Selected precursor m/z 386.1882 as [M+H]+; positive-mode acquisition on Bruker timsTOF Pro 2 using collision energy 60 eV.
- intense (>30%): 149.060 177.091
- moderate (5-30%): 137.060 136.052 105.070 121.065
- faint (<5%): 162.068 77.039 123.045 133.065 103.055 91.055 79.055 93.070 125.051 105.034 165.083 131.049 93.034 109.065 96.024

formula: C21H24FN3O3
smiles: CC(C)(C(=O)NC1CCN(c2ncccc2F)C1)c1ccc2c(c1)OCCO2
